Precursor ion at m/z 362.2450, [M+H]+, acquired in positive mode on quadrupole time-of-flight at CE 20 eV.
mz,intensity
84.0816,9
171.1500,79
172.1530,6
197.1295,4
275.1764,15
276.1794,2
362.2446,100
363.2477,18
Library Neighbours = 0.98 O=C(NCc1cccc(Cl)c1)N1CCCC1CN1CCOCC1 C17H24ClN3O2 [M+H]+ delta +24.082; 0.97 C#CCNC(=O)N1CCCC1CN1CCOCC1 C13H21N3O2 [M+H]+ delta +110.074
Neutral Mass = 361.2365
Candidate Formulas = C13H31N9OS (+1.4 ppm), C20H31N3O3 (+3.3 ppm), C18H28FN7 (-3.6 ppm), C20H34ClF2N (+8.1 ppm); 20 CHNOPSFCl formulas within 10 ppm
Formula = C20H31N3O3
Precursor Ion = C20H32N3O3+
Fragments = 275.1764 C16H23N2O2+, 171.1500 C9H19N2O+, 84.0816 C5H10N+
Smiles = COc1ccc(C)cc1CCNC(=O)N1CCCC1CN1CCOCC1
